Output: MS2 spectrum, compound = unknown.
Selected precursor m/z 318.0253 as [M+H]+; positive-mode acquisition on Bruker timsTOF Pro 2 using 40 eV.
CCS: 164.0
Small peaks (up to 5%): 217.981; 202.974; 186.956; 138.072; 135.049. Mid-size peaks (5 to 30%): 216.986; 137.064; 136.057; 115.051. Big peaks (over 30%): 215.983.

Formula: C11H13BrFN3O2
Groups: amide; aniline nitrogen; urea; benzene ring; aryl fluoride; aryl bromide
Smiles: CNC(=O)NC(=O)CNc1cc(Br)c(F)cc1C
Name: 1-{2-[(5-bromo-4-fluoro-2-methylphenyl)amino]acetyl}-3-methylurea
